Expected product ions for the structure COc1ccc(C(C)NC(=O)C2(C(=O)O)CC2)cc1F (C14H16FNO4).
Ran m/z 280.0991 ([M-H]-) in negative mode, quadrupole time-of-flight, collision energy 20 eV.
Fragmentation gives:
Peak m/z  I  annotation
152.051  34  C8H7FNO-
206.062  13  C11H9FNO2-
221.086  34  C12H12FNO2-
236.109  100  C13H15FNO2-
280.098  21  C14H15FNO4-
CCS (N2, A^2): 180.6
